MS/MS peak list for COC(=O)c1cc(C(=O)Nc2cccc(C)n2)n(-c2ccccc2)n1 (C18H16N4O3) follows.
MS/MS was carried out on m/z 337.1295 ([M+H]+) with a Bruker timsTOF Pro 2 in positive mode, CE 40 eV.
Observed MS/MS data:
319.1198 <11> = C18H15N4O2+
287.0927 <13> = C17H11N4O+
259.0980 <4> = C16H11N4+
246.0664 <3> = C15H8N3O+
229.0613 <100> = C12H9N2O3+
199.0492 <4> = C11H7N2O2+
197.0351 <36> = C11H5N2O2+
196.0510 <13> = C11H6N3O+
171.0559 <37> = C10H7N2O+
169.0402 <4> = C10H5N2O+
157.0764 <9> = C10H9N2+
142.0528 <6> = C9H6N2+
141.0448 <2> = C9H5N2+
135.0559 <18> = C7H7N2O+
116.0500 <7>
110.0604 <5>
92.0499 <44> = C6H6N+
65.0387 <3>
CCS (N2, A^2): 183.3
